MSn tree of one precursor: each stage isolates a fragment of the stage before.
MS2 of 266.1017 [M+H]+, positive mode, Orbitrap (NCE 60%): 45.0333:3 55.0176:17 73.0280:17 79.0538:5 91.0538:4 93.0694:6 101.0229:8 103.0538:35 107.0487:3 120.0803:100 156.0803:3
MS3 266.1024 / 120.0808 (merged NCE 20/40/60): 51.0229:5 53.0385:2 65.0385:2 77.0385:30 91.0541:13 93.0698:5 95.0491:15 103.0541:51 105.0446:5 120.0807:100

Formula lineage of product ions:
C13H16NO5+, minus C5H6O5 gives C8H10N+
{"formula": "C13H15NO5", "smiles": "O=C(O)CCC(=O)NC(Cc1ccccc1)C(=O)O", "name": "Succinic acid L-phenylalanine"}
